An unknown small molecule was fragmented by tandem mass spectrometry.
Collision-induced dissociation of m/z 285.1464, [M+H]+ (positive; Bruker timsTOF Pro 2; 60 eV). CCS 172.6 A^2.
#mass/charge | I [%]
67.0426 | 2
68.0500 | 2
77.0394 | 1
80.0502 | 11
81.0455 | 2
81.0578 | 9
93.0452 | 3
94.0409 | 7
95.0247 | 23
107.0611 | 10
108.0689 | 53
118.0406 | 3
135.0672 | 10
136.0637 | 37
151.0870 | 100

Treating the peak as [M+H]+ leaves a neutral of 285.1464 - 1.0073 = 284.1391 Da.
Mass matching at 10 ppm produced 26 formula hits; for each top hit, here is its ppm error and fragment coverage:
C14H16N6O +2.0 ppm, 100%
C11H17FN6O2 -2.0 ppm, 100%
C12H21N4O2P -3.8 ppm, 100%
C13H20N2O5 +6.7 ppm, 100%
Both C14H16N6O and C13H20N2O5 annotate the same product ions, yet the formula is C14H16N6O (+2.0 ppm, RDBE 10).
Major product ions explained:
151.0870 C8H11N2O+, loss of C6H6N4
135.0672 C6H7N4+, loss of C8H10N2O
108.0689 C6H8N2+, loss of C8H9N4O
107.0611 C6H7N2+, loss of C8H10N4O
95.0247 C4H3N2O+, loss of C10H14N4
Proposed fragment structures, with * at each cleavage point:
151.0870 *C(=O)c1cc(C(C)(C)C)n[nH]1
135.0672 *Nc1ccnc2ccnn12
95.0247 *C(=O)c1cc(*)n[nH]1
The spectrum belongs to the C14H16N6O compound CC(C)(C)c1cc(C(=O)Nc2ccnc3ccnn23)[nH]n1.
